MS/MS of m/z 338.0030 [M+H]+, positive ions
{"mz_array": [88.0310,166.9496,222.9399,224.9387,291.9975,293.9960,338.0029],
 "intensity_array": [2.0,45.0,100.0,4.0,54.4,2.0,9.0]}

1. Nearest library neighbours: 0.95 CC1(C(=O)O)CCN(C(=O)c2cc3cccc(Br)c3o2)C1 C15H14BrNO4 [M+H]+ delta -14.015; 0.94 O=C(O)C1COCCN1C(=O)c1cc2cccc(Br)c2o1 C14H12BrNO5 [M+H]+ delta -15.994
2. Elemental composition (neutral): C14H12BrNO4
3. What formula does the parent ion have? C14H13BrNO4+
4. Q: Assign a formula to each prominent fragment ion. 291.9975 C13H11BrNO2+; 222.9399 C9H4BrO2+; 166.9496 C7H4Br+
5. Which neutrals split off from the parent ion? CH2O2 (formic acid (or H2O + CO)) to 291.9975
6. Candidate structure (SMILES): O=C(O)C1CCCN1C(=O)c1cc2cccc(Br)c2o1
7. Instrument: Bruker timsTOF Pro 2
8. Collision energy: 20/40/60 eV combined
9. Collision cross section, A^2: 164.8
